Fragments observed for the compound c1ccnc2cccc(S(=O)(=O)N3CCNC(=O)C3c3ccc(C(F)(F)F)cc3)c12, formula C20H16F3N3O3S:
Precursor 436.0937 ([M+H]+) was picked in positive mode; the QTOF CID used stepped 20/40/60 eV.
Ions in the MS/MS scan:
436.0949 999 C20H17F3N3O3S+
129.0580 465
223.0684 180
128.0501 162
408.0992 112 C19H17F3N3O2S+
224.0755 93
215.0800 62 C10H10F3N2+
243.0749 58 C11H10F3N2O+
146.0607 44
194.0277 43
416.0888 33 C20H16F2N3O3S+
166.0466 33 C9H6F2N+
235.0543 32
365.0569 32 C17H12F3N2O2S+
221.0732 21
CCS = 186.7
